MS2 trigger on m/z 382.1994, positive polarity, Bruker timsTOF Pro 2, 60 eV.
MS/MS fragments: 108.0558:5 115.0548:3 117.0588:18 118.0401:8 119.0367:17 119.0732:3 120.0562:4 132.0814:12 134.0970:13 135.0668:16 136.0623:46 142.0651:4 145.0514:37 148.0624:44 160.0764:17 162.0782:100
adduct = [M+H]+
formula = C19H23N7O2
groups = amide; aniline nitrogen; benzene ring; imidazole; pyrimidine
smiles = Cc1ccc(NC(=O)C(C)n2cnc3c(N)ncnc32)cc1C(=O)NC(C)C
name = 5-[2-(6-amino-9H-purin-9-yl)propanamido]-2-methyl-N-(propan-2-yl)benzamide
